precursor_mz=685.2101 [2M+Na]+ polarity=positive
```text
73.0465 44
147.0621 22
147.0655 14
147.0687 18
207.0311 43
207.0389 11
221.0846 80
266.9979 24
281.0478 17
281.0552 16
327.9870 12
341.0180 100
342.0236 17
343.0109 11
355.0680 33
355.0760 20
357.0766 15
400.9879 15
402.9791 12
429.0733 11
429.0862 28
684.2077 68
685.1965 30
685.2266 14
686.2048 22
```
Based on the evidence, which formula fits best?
C15H17N5O2S
Identify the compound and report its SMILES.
Cc1nc(C2CCCN(S(=O)(=O)c3ccccc3C#N)C2)n[nH]1
Which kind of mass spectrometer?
Bruker timsTOF Pro 2
Energy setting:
20/40/60 eV combined
Collision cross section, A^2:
239.7
